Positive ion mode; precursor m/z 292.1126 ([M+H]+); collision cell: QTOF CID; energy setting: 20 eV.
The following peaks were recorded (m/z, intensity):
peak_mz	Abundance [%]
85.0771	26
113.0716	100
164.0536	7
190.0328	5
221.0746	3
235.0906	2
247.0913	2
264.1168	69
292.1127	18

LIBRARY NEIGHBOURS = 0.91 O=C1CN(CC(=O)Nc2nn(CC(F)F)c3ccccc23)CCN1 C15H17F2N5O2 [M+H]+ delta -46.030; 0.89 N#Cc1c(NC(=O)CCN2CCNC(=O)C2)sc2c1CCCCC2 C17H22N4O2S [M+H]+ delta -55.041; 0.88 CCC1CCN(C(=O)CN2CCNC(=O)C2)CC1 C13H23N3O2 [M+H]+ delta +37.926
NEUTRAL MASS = 291.1041
FORMULA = C14H17N3O2S
FRAGMENTS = 264.1168 C13H18N3OS+, 190.0328 C10H8NOS+, 164.0536 C9H10NS+, 113.0716 C5H9N2O+, 85.0771 C4H9N2+
SMILES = O=C1CN(CC(=O)N2CCSc3ccccc32)CCN1
NAME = 4-[2-(3,4-dihydro-2H-1,4-benzothiazin-4-yl)-2-oxoethyl]piperazin-2-one
